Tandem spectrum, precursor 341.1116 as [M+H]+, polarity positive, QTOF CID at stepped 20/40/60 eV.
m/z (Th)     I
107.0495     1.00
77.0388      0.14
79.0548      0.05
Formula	C16H15F3N2O3
Fragments	107.0495 C7H7O+; 77.0388 C6H5+
Smiles	CN(Cc1cccc(O)c1)C(=O)c1cccc(OCC(F)(F)F)n1
